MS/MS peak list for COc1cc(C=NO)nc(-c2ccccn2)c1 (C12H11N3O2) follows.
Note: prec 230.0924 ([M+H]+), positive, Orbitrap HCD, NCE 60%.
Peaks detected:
* 93.057 | 27
* 118.065 | 55
* 119.073 | 37
* 130.065 | 53
* 155.060 | 100
* 156.068 | 39
* 157.076 | 68
* 169.063 | 42
* 171.055 | 39
* 185.071 | 42
* 186.079 | 75
* 212.082 | 45
